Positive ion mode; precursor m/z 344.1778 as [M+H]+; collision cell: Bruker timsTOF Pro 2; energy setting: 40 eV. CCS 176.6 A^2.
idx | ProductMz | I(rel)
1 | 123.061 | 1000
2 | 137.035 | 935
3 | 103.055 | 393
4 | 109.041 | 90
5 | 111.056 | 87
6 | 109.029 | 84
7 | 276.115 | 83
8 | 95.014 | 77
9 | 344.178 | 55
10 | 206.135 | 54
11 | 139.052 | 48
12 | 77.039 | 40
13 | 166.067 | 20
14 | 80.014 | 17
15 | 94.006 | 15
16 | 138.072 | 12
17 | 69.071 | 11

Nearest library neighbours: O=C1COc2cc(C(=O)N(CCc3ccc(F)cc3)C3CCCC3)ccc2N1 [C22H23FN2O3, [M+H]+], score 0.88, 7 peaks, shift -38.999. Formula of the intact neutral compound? C19H22FN3O2. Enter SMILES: Cn1nc(C(=O)N(CCc2ccc(F)cc2)C2CCCC2)ccc1=O.
